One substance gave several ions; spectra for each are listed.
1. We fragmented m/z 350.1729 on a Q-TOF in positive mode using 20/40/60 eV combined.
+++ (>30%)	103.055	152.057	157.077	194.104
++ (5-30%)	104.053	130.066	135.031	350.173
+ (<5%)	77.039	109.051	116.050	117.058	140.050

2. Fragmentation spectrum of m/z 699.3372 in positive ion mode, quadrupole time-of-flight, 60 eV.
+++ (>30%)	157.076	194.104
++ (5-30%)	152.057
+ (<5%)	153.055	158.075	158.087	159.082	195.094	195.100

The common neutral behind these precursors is 349.1656 from 350.1729 as [M+H]+; 349.1650 from 699.3372 as [2M+H]+.
1. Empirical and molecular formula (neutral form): C18H19N7O
2. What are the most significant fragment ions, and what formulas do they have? from the [M+H]+ precursor, 194.104 C8H12N5O+; 157.077 C10H9N2+; 152.057 C5H6N5O+; 135.031 C5H3N4O+
3. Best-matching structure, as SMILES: CC(C)n1cc(C#N)c(NC(=O)NCc2ncc(-c3ccccc3)[nH]2)n1
